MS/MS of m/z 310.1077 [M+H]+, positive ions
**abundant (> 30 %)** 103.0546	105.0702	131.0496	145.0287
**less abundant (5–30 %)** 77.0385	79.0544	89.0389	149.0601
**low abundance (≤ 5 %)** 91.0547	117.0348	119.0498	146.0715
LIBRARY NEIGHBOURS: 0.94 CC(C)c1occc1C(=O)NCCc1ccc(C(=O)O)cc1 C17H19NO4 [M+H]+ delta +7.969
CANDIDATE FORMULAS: C18H15NO4 (+1.0 ppm), C15H16FNO5 (-2.7 ppm), C13H16ClN5O2 (+3.8 ppm), C10H20ClN5O2S (-7.1 ppm); 48 CHNOPSFCl formulas within 10 ppm
FORMULA: C18H15NO4
FRAGMENTS: 145.0287 C9H5O2+; 131.0496 C9H7O+; 103.0546 C8H7+
DIAGNOSTIC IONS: 91.0547 = benzyl/tropylium; 77.0385 = phenyl
SMILES: O=C(O)c1ccc(CCNC(=O)c2coc3ccccc23)cc1
NAME: 4-{2-[(1-benzofuran-3-yl)formamido]ethyl}benzoic acid
INSTRUMENT: Bruker timsTOF Pro 2
COLLISION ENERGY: 40 eV
CCS: 172.2
